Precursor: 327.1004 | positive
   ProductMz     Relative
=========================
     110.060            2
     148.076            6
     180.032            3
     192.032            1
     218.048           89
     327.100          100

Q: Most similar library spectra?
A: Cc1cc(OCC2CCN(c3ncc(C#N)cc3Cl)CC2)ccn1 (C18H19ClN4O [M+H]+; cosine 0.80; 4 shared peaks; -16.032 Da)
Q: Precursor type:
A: [M+H]+
Q: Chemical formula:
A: C17H15ClN4O
Q: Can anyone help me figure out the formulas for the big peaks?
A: 218.048 C11H9ClN3+, 180.032 C8H7ClN3+, 148.076 C9H10NO+
Q: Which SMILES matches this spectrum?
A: Cc1cc(OC2CN(c3ncnc4ccc(Cl)cc34)C2)ccn1
Q: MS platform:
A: Orbitrap ID-X
Q: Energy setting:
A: NCE 20%
